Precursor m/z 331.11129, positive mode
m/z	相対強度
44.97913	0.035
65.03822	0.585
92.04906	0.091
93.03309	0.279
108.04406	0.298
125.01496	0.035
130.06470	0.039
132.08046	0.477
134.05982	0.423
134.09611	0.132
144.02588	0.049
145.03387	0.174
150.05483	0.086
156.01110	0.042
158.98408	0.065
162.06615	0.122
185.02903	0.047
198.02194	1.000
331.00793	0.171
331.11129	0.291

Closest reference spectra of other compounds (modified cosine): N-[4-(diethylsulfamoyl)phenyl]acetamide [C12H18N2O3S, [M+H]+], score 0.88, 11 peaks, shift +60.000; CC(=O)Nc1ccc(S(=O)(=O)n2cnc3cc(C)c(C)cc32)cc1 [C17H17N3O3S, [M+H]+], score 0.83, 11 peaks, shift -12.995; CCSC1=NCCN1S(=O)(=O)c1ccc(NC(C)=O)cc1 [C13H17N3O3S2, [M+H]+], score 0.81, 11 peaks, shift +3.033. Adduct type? [M+H]+. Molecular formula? C17H18N2O3S. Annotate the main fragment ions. 198.02194 C8H8NO3S+, 134.09611 C9H12N+, 134.05982 C8H8NO+, 132.08046 C9H10N+, 92.04906 C6H6N+. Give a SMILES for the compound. O=S(=O)(c1ccc(NC(C)=O)cc1)N1CCc2ccccc2C1. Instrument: Orbitrap ID-X. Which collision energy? stepped or merged NCE 20/30/60.
